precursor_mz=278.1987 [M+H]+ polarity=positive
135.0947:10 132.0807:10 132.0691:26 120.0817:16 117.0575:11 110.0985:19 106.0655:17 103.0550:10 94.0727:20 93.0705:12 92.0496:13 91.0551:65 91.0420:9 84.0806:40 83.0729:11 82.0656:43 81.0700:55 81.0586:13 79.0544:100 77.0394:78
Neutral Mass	277.1903
Candidate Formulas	C13H28ClN3O (-2.4 ppm), C14H23N5O (+4.2 ppm), C14H31NS2 (+5.9 ppm), C11H27N5OS (-8.0 ppm), C13H27NO5 (+9.0 ppm); 7 CHNOPSFCl formulas within 10 ppm
Formula	C14H23N5O
Fragments	91.0551 C7H7+; 82.0656 C5H8N+; 81.0700 C6H9+; 79.0544 C6H7+; 77.0394 C6H5+
Smiles	CCc1c(C(=O)N2CC(N)C3(CCC3)C2)nnn1CC
Instrument	Bruker timsTOF Pro 2
Collision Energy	60 eV
